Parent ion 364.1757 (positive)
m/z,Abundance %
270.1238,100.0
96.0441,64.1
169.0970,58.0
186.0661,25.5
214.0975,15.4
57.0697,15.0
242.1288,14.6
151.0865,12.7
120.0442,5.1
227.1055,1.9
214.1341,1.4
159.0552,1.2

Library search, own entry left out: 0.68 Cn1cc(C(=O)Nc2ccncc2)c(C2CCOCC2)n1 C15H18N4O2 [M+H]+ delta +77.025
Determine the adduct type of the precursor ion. [M+H]+
What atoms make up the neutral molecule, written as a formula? C20H21N5O2
List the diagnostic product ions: 57.0697 = butyl cation
Compound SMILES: CC(C)(C)c1cc(C(=O)Nc2cccc(C(=O)Nc3ccncc3)c2)n[nH]1
Instrument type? Orbitrap ID-X
CE: 45% (normalized)
